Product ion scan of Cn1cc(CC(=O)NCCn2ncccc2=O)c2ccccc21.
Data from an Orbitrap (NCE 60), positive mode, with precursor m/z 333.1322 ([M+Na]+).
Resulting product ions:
abundant [above 30% of base peak] | 121.0280
less abundant [5-30%] | 144.0803 / 121.0755 / 194.1086
